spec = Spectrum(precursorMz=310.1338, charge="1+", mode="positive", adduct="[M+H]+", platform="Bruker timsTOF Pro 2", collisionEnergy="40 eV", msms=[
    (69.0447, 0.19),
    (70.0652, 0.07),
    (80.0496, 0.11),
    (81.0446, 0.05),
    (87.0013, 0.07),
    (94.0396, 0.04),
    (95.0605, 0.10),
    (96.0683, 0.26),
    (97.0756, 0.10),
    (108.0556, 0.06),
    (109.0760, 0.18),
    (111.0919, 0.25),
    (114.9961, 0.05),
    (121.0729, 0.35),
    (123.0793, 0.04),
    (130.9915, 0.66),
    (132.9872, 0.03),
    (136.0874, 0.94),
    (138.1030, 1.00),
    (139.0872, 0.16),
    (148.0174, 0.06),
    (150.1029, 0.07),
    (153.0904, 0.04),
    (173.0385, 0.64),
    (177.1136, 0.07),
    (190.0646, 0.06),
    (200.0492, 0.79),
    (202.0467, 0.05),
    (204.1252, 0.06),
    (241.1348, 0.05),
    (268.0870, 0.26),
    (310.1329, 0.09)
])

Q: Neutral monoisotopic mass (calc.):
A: 309.1259
Q: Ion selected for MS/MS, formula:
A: C13H20N5O2S+
Q: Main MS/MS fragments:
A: 200.0492 C7H10N3O2S+; 173.0385 C6H9N2O2S+; 138.1030 C7H12N3+; 136.0874 C7H10N3+; 130.9915 C3H3N2O2S+
Q: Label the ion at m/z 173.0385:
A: C6H9N2O2S+
Q: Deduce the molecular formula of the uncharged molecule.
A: C13H19N5O2S
Q: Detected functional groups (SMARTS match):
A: aniline nitrogen, sulfonamide, imidazole, pyrimidine
Q: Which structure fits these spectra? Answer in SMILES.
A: CCc1cc(NS(=O)(=O)c2cn(C(C)C)cn2)nc(C)n1
